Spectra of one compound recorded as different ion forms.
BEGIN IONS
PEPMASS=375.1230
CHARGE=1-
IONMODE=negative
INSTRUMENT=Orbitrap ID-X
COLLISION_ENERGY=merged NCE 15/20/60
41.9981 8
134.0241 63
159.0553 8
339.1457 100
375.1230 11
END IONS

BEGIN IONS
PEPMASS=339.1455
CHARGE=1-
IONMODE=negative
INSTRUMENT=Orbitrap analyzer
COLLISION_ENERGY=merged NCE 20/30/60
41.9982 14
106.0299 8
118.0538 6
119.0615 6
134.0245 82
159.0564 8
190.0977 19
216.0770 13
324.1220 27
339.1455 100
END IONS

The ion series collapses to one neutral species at 340.1536 from 375.1230 as [M+Cl]-; 340.1528 from 339.1455 as [M-H]-.
What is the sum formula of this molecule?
C18H20N4O3
MS2 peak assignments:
from the [M-H]- precursor, 324.1220 C17H16N4O3-, 216.0770 C11H10N3O2-, 190.0977 C10H12N3O-, 134.0245 C7H4NO2-, 41.9982 CNO-
SMILES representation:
COc1ccc(NC(=O)Cn2c(C)cc(-c3nnc(C)o3)c2C)cc1
